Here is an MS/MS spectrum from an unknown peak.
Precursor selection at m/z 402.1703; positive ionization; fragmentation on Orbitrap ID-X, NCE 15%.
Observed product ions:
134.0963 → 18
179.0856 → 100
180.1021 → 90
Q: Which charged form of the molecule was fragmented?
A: [M+H]+
Q: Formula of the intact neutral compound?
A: C25H23NO4
Q: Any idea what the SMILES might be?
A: CN(C(=O)OCC1c2ccccc2-c2ccccc21)C(Cc1ccccc1)C(=O)O
